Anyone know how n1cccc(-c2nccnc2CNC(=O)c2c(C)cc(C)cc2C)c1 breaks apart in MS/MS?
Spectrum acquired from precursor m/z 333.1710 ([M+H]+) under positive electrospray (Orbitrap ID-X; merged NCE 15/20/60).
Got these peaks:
>30%: 119.0852 [C9H11+], 147.0801 [C10H11O+]
5-30%: 91.0539, 333.1705 [C20H21N4O+]
<5%: 137.0958
